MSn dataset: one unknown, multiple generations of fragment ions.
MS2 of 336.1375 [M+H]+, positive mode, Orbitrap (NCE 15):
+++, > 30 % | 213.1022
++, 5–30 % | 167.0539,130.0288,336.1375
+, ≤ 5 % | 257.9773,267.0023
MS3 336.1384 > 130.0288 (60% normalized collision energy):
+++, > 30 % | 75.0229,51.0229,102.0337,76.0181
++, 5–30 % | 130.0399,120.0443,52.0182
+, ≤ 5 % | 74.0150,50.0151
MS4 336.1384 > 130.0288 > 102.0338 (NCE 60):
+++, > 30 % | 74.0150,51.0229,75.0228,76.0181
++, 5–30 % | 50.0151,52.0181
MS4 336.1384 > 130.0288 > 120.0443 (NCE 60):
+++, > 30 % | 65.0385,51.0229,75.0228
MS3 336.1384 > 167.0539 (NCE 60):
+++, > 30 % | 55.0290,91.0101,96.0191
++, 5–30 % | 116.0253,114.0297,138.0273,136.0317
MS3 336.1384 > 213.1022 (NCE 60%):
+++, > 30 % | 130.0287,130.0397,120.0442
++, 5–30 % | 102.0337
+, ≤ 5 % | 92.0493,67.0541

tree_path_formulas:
C16H22N3O3S+ -(C8H18N2O2S)-> C8H4NO+ -(CO)-> C7H4N+
C16H22N3O3S+ -(C3H9NO2S)-> C13H13N2O+
formula: C16H21N3O3S
smiles: CCS(=O)(=O)N(C)C1CCN(C(=O)c2cccc(C#N)c2)CC1
